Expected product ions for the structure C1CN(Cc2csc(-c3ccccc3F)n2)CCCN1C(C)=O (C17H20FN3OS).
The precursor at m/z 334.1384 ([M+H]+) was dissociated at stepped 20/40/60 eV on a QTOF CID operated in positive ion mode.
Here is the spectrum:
mz <- c(70.9957, 100.0762, 122.0406, 165.0176, 192.0286, 235.0708, 291.0968, 292.1288, 334.1391)
intensity <- c(66, 50, 118, 21, 999, 27, 39, 78, 942)
ann <- c(NA, "C5H10NO+", NA, NA, "C10H7FNS+", "C12H12FN2S+", "C15H16FN2OS+", "C15H19FN3S+", "C17H21FN3OS+")
